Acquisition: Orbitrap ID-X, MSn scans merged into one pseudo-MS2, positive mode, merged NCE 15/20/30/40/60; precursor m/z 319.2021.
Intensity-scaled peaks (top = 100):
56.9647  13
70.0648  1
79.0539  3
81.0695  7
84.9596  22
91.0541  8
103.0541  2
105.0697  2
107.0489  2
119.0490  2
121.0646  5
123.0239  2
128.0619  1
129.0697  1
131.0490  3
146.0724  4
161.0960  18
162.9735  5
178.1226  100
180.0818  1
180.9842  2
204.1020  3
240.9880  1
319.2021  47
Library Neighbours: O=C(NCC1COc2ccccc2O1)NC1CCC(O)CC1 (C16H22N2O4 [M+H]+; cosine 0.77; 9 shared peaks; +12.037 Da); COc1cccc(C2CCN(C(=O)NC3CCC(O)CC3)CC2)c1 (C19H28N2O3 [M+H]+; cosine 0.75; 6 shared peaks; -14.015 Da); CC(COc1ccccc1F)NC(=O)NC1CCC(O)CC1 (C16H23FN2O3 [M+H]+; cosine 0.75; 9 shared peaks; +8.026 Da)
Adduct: [M+H]+
Neutral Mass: 318.1943
Candidate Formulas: C11H26N8OS (-0.6 ppm), C18H26N2O3 (+1.5 ppm), C16H28F2N2S (+2.2 ppm), C8H24F2N8O3 (+2.8 ppm), C12H27N6O2P (+4.8 ppm); 9 CHNOPSFCl formulas within 5 ppm
Formula: C18H26N2O3
Diagnostic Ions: 91.0541 = benzyl/tropylium
Smiles: COc1ccccc1C1CCN(C(=O)NC2CCC(O)CC2)C1
